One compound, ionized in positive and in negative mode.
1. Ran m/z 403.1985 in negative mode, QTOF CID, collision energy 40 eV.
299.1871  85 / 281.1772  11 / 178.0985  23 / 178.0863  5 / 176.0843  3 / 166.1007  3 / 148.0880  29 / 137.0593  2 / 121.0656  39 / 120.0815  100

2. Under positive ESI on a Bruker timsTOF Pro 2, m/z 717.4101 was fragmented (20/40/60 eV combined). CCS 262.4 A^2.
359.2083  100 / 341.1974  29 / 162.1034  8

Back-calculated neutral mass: 358.2003 from 403.1985 as [M+HCOO]-; 358.2014 from 717.4101 as [2M+H]+.
1. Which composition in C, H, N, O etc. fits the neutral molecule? C19H26N4O3
2. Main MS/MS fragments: from the [M+HCOO]- precursor, 299.1871 C17H23N4O-; 178.0985 C9H12N3O-; 148.0880 C8H10N3-; 121.0656 C8H9O-; 120.0815 C8H10N-
3. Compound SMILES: Cc1cc(C)cc(OCC(=O)NCC2CC(c3nncn3C)CC2O)c1
